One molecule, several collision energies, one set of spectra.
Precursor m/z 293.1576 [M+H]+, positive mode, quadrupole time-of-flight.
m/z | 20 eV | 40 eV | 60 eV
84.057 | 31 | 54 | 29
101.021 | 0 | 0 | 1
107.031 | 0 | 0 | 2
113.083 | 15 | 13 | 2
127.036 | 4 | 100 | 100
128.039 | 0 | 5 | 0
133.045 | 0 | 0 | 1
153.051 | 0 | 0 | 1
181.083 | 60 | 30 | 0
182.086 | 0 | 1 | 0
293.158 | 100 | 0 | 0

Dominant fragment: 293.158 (C15H19F2N4+) at low energy, 127.036 (C7H5F2+) at high energy.
{"formula": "C15H18F2N4", "smiles": "Cn1nncc1CNC1(c2ccc(F)cc2F)CCCC1"}
